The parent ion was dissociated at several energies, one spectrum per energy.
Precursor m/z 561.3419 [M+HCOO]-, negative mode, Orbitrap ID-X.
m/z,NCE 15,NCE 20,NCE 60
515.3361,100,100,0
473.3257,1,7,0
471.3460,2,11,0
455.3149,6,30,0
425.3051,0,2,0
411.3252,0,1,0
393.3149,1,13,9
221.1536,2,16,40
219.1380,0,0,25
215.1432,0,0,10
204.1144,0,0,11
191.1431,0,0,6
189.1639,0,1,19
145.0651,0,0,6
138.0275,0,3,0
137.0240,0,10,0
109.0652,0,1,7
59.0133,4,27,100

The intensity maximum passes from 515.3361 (C31H47O6-) at low energy to 59.0133 (C2H3O2-) at high energy.
Fragments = 515.3361 C31H47O6-, 471.3460 C30H47O4-, 455.3149 C29H43O4-, 393.3149 C28H41O-, 221.1536 C14H21O2-, 219.1380 C14H19O2-, 204.1144 C13H16O2-, 189.1639 C14H21-
Formula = C31H48O6
Np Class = Terpenoids; Triterpenoids; Fusidane triterpenoids
Smiles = C1C(OC(C)=O)C(=C(CCC=C(C)C)C(=O)O)C2CC(O)C3C4(C)CCC(O)C(C)C4CCC3(C)C12C
Name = fusidic acid
Reported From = Escherichia coli
